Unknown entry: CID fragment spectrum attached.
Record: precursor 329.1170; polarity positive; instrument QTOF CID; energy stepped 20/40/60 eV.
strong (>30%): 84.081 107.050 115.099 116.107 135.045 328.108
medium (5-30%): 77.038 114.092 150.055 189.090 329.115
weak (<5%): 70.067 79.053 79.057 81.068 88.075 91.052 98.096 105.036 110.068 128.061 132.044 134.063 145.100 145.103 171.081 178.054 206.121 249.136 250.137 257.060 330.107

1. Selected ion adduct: [M+H]+
2. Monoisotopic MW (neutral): 328.1093
3. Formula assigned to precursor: C14H21N2O5S+
4. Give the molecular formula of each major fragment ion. 328.108 C14H20N2O5S+; 135.045 C8H7O2+; 116.107 C6H14NO+; 107.050 C7H7O+; 84.081 C5H10N+
5. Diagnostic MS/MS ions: 77.038 = phenyl
6. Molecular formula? C14H20N2O5S
7. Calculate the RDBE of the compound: 6
8. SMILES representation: c1(CNS(=O)(=O)N2CCOC(C)(C)C2)ccc(C(=O)O)cc1
